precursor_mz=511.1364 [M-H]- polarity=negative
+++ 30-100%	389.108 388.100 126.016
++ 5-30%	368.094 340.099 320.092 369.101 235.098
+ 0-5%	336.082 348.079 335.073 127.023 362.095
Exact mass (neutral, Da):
512.1442
Which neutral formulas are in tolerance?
C24H22F2N6O3S (-1.1 ppm), C32H23F3OS (+2.9 ppm), C18H28Cl2F2N8OS (-3.0 ppm), C15H31ClF2N6O5S2 (-3.4 ppm), C29H27F3OS2 (-3.6 ppm); 254 CHNOPSFCl formulas within 5 ppm
Based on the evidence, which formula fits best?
C24H22F2N6O3S
Major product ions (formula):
126.016 C6H2F2N-
Structural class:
Organic oxygen compounds > Organooxygen compounds > Carbonyl compounds
Propose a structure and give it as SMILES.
CCN(C)S(=O)(=O)Nc1ccc(F)c(C(=O)c2c[nH]c3ncc(-c4cnc(C5CC5)nc4)cc23)c1F
Which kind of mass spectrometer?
Orbitrap ID-X
CE:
NCE 45
